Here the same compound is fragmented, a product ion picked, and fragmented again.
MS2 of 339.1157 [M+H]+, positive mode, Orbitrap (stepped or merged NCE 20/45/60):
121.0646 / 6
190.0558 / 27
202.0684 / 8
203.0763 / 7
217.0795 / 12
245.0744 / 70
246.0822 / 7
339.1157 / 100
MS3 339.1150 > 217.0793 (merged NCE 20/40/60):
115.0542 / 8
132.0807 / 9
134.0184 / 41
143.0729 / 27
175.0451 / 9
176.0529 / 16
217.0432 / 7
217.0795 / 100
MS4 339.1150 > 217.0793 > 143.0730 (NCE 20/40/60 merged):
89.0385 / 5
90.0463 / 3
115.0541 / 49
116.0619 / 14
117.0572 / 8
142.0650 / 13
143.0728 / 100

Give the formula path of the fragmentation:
C19H19N2O2S+ -(C7H6O2)-> C12H13N2S+
Formula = C19H18N2O2S
Smiles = Cc1nc(-c2ccc(NC(=O)C(C)Oc3ccccc3)cc2)cs1
